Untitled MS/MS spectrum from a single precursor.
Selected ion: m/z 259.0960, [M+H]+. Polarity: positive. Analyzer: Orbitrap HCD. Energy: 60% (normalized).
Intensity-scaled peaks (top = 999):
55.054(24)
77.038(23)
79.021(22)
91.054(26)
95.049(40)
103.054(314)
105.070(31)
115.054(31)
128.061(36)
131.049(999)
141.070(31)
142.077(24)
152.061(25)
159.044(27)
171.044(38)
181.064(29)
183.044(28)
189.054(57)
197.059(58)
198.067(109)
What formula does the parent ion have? C15H15O4+
Which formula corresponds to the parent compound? C15H14O4
Identify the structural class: Phenylpropanoids and polyketides > Coumarins and derivatives
Identify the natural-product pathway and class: Shikimates and Phenylpropanoids / Coumarins / Simple coumarins
Detected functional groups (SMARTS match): ketone, methoxy, benzene ring
Structure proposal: C=C(C)C(=O)Cc1c(OC)ccc2ccc(=O)oc12
Annotated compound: Murrayone
